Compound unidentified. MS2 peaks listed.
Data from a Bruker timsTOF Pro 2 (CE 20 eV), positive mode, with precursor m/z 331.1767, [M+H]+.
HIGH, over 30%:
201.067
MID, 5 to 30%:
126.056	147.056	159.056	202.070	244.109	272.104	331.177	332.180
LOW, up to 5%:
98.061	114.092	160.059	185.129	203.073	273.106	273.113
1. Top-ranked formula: C17H22N4O3
2. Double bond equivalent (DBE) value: 9
3. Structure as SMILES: CCCNC(=O)C(C)NC(=O)CCn1ncc(=O)c2ccccc21
